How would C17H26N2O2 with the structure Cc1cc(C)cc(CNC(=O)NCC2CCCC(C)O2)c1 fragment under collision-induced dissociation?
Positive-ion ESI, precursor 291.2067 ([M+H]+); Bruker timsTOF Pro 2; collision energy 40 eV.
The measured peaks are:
67.0546   8 / 69.0701   4 / 70.0658   2 / 71.0493   3 / 91.0545   8 / 93.0701   7 / 95.0859   73 / 112.1124   17 /
113.0964   18 / 117.0697   3 / 119.0859   100 / 130.1230   36
CCS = 172.7
